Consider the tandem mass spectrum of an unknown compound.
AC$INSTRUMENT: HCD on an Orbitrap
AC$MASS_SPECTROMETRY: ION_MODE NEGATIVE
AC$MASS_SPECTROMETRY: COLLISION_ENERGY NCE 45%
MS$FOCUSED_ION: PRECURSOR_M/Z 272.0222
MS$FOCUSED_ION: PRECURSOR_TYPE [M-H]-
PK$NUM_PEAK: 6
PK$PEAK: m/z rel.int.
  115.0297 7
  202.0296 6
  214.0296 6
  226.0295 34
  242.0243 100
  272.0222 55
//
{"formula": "C13H8ClN3O2", "smiles": "O=[N+]([O-])c1ccc2nc(-c3ccc(Cl)cc3)[nH]c2c1"}
